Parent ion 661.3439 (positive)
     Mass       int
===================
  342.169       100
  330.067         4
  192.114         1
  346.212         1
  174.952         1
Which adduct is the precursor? [2M+Na]+
If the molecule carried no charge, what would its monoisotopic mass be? 319.1784
Based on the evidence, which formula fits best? C18H25NO4
Substructures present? amide; alcohol; methoxy; benzene ring
2D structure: COc1ccc2c(c1)OCC2CC(=O)N(C)CC1CCCC1O
Instrument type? Bruker timsTOF Pro 2
Collision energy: 20/40/60 eV combined
CCS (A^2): 237.6
